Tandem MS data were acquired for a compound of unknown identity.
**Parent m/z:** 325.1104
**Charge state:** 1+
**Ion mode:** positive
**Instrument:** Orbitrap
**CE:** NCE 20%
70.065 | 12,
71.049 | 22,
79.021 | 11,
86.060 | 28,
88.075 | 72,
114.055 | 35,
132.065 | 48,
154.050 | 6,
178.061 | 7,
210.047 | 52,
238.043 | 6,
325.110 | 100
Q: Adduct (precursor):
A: [M+H]+
Q: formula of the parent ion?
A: C14H15F2N4O3+
Q: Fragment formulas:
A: 210.047 C9H6F2N3O+; 114.055 C5H8NO2+; 88.075 C4H10NO+; 86.060 C4H8NO+; 71.049 C4H7O+
Q: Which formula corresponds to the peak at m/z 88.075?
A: C4H10NO+
Q: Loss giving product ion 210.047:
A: C5H9NO2
Q: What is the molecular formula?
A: C14H14F2N4O3
Q: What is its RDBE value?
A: 9
Q: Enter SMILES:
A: FC(F)c1nc(-c2ccc(NC(=O)N3CCCCO3)cc2)no1
Q: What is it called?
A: N-{4-[5-(difluoromethyl)-1,2,4-oxadiazol-3-yl]phenyl}-1,2-oxazinane-2-carboxamide
